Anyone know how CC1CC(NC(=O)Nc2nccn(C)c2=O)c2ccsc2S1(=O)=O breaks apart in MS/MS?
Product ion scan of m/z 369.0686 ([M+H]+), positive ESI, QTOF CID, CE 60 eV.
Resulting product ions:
81.0449 4
83.0478 5
91.0549 7
94.0402 5
97.0107 8
98.0715 27
109.0403 13
111.0432 6
125.0344 3
126.0664 100
135.0265 34
137.0409 3
139.9752 7
152.0452 10
